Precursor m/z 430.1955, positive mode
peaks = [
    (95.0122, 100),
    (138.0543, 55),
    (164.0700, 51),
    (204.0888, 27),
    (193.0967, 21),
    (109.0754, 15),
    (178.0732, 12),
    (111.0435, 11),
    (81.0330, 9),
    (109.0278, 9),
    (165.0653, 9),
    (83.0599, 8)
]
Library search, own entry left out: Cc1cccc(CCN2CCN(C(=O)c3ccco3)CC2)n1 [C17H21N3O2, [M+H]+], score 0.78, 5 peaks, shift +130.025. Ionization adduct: [M+H]+. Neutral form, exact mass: 429.1900. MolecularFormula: C22H27N3O6. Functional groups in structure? amide, tertiary amine, piperidine, piperazine, furan. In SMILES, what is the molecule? O=C(COc1coc(CN2CCN(C(=O)c3ccco3)CC2)cc1=O)N1CCCCC1. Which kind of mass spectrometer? Orbitrap ID-X. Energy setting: 60% (normalized).
